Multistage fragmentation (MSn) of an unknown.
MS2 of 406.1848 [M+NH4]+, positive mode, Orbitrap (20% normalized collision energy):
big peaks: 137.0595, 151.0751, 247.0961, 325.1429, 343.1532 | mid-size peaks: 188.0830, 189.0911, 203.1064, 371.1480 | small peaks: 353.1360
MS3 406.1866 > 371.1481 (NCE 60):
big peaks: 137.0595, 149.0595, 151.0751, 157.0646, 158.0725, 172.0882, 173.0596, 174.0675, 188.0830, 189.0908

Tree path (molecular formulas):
C21H28NO7+ -(H5NO)-> C21H23O6+
{"formula": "C21H24O7", "np_class": "Shikimates and Phenylpropanoids / Lignans / Dibenzylbutyrolactone lignans", "name": "Trachelogenin", "smiles": "COc1cc(CC2(O)C(=O)OCC2Cc2ccc(OC)c(OC)c2)ccc1O", "reported_from": "Ipomoea cairica, Trachelospermum axillare, Trachelospermum asiaticum and 2 more"}
